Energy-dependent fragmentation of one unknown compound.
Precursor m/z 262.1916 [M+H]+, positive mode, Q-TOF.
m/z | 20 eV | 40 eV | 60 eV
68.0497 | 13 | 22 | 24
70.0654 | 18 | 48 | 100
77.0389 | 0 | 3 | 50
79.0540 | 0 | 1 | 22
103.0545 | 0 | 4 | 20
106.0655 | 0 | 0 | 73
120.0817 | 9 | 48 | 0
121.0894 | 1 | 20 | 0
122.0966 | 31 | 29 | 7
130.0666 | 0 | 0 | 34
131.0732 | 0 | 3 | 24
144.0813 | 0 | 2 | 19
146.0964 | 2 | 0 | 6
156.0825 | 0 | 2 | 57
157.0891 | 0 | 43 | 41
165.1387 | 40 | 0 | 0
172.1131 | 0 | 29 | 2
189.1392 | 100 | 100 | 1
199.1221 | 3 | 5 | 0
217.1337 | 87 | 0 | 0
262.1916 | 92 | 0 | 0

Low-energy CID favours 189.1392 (C12H17N2+), whereas high-energy CID favours 70.0654 (C4H8N+).
- State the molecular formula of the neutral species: C15H23N3O
- Predicted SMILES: Cc1cc(CN(C)C)cc(NC(=O)C2CCCN2)c1
